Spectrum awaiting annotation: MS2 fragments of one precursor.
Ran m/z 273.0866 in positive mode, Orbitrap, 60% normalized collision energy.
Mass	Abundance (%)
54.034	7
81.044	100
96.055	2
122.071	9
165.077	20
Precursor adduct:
[M+H]+
Theoretical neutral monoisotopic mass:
272.0789
Elemental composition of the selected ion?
C9H14ClN6O2+
Key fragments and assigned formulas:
165.077 C7H9N4O+, 122.071 C6H8N3+
Which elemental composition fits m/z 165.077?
C7H9N4O+
What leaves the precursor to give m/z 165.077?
C2H5ClN2O
What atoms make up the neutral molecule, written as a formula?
C9H13ClN6O2
Count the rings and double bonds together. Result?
6
Which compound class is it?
Pyrimidines and pyrimidine derivatives
Which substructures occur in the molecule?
urea; pyrimidine
Compound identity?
Nimustine
Structure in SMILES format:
Cc1ncc(CNC(=O)N(CCCl)N=O)c(N)n1
